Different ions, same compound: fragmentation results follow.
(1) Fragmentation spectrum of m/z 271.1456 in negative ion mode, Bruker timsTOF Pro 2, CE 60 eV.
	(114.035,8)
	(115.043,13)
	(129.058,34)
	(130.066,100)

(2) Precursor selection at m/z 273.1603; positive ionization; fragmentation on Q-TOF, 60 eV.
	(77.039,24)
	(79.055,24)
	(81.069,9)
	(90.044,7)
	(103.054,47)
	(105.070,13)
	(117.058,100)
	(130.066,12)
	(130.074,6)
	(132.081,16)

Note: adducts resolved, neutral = 272.1529 from 271.1456 as [M-H]-, 272.1530 from 273.1603 as [M+H]+.
Question: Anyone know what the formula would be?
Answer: C16H20N2O2
Question: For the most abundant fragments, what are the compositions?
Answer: from the [M-H]- precursor, 130.066 C9H8N-, 129.058 C9H7N-, 115.043 C8H5N-, 114.035 C8H4N-
Question: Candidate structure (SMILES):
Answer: Cc1ccc2[nH]c(C(=O)NC3CCC(O)CC3)cc2c1
